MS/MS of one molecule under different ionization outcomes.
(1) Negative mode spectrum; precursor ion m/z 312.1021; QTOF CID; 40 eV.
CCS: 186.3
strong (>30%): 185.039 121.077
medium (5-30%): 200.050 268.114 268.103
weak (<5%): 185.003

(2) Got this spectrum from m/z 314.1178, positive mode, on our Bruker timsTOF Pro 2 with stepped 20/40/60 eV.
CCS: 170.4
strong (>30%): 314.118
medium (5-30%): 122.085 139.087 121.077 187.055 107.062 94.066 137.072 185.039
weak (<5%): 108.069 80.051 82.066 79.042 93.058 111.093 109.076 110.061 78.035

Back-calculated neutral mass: 313.1094 from 312.1021 as [M-H]-, 313.1105 from 314.1178 as [M+H]+.
- So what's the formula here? C13H19N3O4S
- Fragment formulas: from the [M-H]- precursor, 268.114 C12H18N3O2S-, 200.050 C7H10N3O2S-, 185.039 C7H9N2O2S-, 121.077 C7H9N2-
- Give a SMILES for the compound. CC1CN(S(=O)(=O)c2ccc(N(C)C)nc2)CC1C(=O)O
- Compound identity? rac-(3R,4R)-1-{[6-(dimethylamino)pyridin-3-yl]sulfonyl}-4-methylpyrrolidine-3-carboxylic acid
